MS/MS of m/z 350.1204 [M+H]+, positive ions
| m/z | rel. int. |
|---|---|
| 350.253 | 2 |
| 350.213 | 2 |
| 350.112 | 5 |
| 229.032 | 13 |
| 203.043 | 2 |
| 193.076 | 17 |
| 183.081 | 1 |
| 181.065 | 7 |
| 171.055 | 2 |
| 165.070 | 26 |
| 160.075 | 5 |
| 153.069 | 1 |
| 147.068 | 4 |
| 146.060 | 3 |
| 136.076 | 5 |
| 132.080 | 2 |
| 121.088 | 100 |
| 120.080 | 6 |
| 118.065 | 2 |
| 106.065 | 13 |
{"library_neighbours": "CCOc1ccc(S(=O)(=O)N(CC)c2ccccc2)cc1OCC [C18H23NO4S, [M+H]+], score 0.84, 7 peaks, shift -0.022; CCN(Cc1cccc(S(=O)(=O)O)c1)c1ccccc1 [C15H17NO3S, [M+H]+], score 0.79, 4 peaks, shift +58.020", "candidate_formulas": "C9H19F3N5O4P (+1.3 ppm), C21H19NO2S (-1.5 ppm), C18H17F2NO4 (+1.6 ppm); 40 CHNOPSFCl formulas within 5 ppm", "formula": "C21H19NO2S", "fragments": "229.032 C13H9O2S+, 165.070 C13H9+, 121.088 C8H11N+, 120.080 C8H10N+, 106.065 C7H8N+", "smiles": "Cc1cc(C)cc(NS(=O)(=O)c2ccc3c(c2)Cc2ccccc2-3)c1", "instrument": "Orbitrap ID-X", "collision_energy": "NCE 20/30/60 merged"}
